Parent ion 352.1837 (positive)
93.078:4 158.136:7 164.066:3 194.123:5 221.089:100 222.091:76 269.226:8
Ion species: [M+H]+. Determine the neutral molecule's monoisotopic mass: 351.1758. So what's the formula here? C18H23F2N3O2. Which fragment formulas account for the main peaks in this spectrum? 221.089 C12H11F2N2+. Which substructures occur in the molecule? alcohol, secondary amine, benzene ring, pyrazole, aryl fluoride. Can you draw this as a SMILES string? N(Cc1c(C)nn(-c2ccc(F)cc2F)c1C)CC1(O)CCOCC1. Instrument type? Bruker timsTOF Pro 2. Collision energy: 40 eV. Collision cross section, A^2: 261.9.
